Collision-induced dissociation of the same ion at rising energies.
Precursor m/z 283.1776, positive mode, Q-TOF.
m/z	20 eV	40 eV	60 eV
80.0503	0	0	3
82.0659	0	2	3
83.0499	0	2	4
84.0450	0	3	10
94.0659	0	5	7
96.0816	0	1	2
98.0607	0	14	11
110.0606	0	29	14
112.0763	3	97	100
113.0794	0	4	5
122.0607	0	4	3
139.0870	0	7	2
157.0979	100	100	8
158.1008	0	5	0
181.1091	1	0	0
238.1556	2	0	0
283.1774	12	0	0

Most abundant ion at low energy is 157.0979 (C7H13N2O2+); at high energy it is 112.0763 (C6H10NO+).
How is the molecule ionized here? [M+H]+
What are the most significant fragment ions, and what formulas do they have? 157.0979 C7H13N2O2+; 112.0763 C6H10NO+; 110.0606 C6H8NO+; 98.0607 C5H8NO+; 84.0450 C4H6NO+
Molecular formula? C13H22N4O3
SMILES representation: CCCCc1nc(CN2CCC(O)(C(N)=O)CC2)no1
